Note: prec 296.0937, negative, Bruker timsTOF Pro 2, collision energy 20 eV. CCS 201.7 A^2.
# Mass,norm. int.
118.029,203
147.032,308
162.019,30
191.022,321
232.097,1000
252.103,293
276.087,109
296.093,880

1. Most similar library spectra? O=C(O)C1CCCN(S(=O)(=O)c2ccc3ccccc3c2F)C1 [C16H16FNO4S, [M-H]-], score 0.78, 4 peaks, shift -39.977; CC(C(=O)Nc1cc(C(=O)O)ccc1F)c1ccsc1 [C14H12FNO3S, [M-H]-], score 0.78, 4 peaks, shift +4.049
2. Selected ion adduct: [M-H]-
3. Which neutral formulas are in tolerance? C10H21ClN3O3P (+0.2 ppm), C14H16FNO5 (-0.9 ppm), C10H17F6NS (+8.0 ppm), C12H13F2N5O2 (-9.3 ppm); 35 CHNOPSFCl formulas within 10 ppm
4. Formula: C14H16FNO5
5. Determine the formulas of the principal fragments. 276.087 C14H14NO5-, 252.103 C13H15FNO3-, 232.097 C13H14NO3-, 191.022 C9H5NO4-, 162.019 C8H4NO3-, 147.032 C8H5NO2-, 118.029 C7H4NO-
6. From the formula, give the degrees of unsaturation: 7
7. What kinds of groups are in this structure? carboxylic acid, amide, benzene ring, aryl fluoride
8. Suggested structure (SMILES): O=C(COC1CCOCC1)Nc1ccc(C(=O)O)cc1F
